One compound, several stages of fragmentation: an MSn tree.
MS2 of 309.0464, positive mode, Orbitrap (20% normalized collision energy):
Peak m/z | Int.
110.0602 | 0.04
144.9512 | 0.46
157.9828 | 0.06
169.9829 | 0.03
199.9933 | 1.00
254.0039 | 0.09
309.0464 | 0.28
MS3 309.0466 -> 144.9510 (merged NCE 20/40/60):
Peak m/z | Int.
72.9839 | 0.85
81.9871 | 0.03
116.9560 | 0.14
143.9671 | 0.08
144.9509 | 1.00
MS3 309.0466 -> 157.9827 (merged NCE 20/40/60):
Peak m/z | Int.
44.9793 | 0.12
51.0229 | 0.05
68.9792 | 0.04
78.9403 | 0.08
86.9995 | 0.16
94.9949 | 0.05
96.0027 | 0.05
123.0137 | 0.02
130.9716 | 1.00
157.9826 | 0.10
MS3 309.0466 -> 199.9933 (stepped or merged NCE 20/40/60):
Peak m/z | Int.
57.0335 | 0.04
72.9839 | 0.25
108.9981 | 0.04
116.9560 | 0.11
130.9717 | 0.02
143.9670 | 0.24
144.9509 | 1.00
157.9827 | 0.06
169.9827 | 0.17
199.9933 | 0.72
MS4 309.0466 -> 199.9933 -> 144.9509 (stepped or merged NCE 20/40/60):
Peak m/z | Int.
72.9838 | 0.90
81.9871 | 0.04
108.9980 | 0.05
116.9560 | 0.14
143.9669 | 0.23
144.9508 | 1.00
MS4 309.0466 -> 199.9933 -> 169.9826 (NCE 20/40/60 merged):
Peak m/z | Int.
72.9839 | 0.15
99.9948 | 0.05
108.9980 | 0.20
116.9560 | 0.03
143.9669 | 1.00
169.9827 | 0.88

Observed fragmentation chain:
C14H14ClN2O2S+ -(C9H12N2O)-> C5H2ClOS+
C14H14ClN2O2S+ -(C8H9NO2)-> C6H5ClNS+
C14H14ClN2O2S+ -(C6H7NO)-> C8H7ClNOS+ -(C3H5N)-> C5H2ClOS+
C14H14ClN2O2S+ -(C6H7NO)-> C8H7ClNOS+ -(CH2O)-> C7H5ClNS+
- PRECURSOR_TYPE: [M+H]+
- Which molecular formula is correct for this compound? C14H13ClN2O2S
- Suggested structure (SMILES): Cc1cc(OC2CN(C(=O)c3ccc(Cl)s3)C2)ccn1
